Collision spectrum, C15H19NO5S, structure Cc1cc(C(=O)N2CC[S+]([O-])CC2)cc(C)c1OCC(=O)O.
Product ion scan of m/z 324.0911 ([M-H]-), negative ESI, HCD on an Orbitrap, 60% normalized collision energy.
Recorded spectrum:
> 30 %	190.0866	121.0653	120.0575
5–30 %	266.0849	163.0758	135.0446	123.0446	100.0221	58.9956	48.9749	41.9981
≤ 5 %	216.1025	188.0709	165.0550	164.0473	160.0760	148.0524	146.0605	136.0524	70.9830
